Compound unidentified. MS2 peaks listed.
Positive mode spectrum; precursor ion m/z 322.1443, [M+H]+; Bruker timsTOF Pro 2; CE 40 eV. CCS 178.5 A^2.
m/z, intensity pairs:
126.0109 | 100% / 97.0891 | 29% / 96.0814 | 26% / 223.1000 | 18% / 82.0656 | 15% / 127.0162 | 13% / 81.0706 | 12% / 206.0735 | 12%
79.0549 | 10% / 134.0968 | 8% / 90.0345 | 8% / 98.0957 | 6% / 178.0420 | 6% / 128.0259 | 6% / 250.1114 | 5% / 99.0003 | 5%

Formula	C15H20ClN5O
Smiles	c1c(CO)nnn1C1CCCCC1NCc1ccc(Cl)cn1
